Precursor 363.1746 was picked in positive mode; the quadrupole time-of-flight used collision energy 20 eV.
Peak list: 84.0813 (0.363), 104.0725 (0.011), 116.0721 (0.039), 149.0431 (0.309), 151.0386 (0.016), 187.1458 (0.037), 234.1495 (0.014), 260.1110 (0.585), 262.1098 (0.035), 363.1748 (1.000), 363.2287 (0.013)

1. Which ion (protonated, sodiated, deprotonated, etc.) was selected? [M+H]+
2. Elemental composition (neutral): C19H26N2O3S
3. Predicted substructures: carboxylic acid, amide, tertiary amine, thioether, benzene ring, piperidine
4. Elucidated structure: CCN(CC(=O)O)C1CCN(C(=O)C2SCCc3ccccc32)CC1
